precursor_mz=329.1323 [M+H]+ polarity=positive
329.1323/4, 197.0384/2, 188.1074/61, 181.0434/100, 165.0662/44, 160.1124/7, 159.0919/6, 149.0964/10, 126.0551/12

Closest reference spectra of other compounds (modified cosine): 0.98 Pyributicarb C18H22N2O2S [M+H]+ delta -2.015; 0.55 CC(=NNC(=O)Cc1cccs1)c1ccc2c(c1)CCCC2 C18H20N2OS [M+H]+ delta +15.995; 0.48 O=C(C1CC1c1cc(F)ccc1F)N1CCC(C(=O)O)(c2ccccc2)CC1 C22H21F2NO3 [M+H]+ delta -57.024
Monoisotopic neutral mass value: 328.1245
Formulas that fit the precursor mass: C18H20N2O2S (+1.4 ppm), C15H21FN2O3S (-2.0 ppm), C10H24N4O4S2 (+3.4 ppm); 29 CHNOPSFCl formulas within 5 ppm
Candidate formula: C18H20N2O2S
Which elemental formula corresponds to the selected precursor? C18H21N2O2S+
Assign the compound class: Benzenoids > Tetralins
Structure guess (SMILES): COc1cccc(N(C)C(=S)Oc2ccc3c(c2)CCCC3)n1
Name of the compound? Liranaftate
Instrument: Orbitrap ID-X
CE: NCE 20
